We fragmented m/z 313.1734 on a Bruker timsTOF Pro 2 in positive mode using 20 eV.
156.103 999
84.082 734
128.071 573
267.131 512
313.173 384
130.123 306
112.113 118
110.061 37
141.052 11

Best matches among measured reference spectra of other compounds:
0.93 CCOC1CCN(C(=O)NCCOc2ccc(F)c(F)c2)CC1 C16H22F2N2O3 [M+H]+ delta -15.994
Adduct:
[M+H]+
What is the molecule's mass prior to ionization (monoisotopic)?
312.1649
Give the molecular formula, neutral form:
C16H22F2N2O2
Product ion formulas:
156.103 C8H14NO2+; 128.071 C6H10NO2+; 84.082 C5H10N+
Groups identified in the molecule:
urea, benzene ring, piperidine, aryl fluoride
Please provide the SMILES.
C(CNC(=O)N1CCC(OCC)CC1)c1ccc(F)cc1F
